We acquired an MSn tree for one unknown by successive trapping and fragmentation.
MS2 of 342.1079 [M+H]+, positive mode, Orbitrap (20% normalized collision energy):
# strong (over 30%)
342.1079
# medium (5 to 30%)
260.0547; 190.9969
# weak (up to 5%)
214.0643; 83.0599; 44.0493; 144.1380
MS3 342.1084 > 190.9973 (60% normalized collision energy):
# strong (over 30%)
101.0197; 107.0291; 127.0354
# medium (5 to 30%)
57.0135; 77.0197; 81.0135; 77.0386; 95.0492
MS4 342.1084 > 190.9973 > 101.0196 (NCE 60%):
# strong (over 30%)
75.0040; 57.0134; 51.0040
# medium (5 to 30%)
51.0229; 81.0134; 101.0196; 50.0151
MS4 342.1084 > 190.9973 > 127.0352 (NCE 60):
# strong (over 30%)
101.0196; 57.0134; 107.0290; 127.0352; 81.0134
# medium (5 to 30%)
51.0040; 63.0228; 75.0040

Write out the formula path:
C15H18F2N3O2S+ -(C8H13N3)-> C7H5F2O2S+ -(O2S)-> C7H5F2+
Candidate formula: C15H17F2N3O2S. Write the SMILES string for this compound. Cc1cnn(C2CCN(S(=O)(=O)c3cc(F)c(C)cc3F)C2)c1.
